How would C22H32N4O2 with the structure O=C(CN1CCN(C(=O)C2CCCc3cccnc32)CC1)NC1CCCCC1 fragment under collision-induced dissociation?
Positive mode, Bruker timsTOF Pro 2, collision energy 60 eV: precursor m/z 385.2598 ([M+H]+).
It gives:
strong (>30%): 117.058 [C8H7N+] 132.081 [C9H10N+]
medium (5-30%): 99.093 [C5H11N2+] 130.066 [C9H8N+] 160.077 [C10H10NO+] 203.119 [C12H15N2O+]
weak (<5%): 115.055 [C9H7+] 159.094 [C10H11N2+]
Ion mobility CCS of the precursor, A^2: 196.2
